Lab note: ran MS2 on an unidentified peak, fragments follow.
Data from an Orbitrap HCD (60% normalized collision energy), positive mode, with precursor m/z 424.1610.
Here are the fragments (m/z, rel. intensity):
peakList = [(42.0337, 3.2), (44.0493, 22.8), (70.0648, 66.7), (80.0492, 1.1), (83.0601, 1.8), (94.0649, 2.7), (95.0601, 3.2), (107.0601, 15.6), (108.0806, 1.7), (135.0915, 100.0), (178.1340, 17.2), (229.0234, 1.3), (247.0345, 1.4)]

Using [M+H]+, the arithmetic 424.1610 - 1.0073 gives 423.1537 Da for M.
Elemental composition C22H22FN5OS (+1.9 ppm, RDBE 14), picked from 83 formulas within 5 ppm.
Interpretation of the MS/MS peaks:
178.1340 C10H16N3+, loss of C12H7FN2OS
135.0915 C8H11N2+, loss of C14H12FN3OS
107.0601 C6H7N2+, loss of C16H16FN3OS
95.0601 C5H7N2+, loss of C17H16FN3OS
70.0648 C4H8N+, loss of C18H15FN4OS
44.0493 C2H6N+, loss of C20H17FN4OS
42.0337 C2H4N+, loss of C20H19FN4OS
Suggested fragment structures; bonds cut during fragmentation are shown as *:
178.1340 *CN1CCC(c2cn[nH]c2C)CC1
95.0601 *C(*)c1cn[nH]c1C
Note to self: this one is Cc1[nH]ncc1C1CCN(Cc2nc3cc(-c4ccc(F)cc4)sc3c(=O)[nH]2)CC1, C22H22FN5OS.
